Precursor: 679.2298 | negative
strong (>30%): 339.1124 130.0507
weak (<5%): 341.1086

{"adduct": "[2M-H]-", "formula": "C16H21ClN2O4", "smiles": "c1cc(C(NC(=O)N2CCOC(C(=O)O)C2)C(C)C)ccc1Cl", "instrument": "Bruker timsTOF Pro 2", "collision_energy": "20/40/60 eV combined", "ccs": "243.2"}
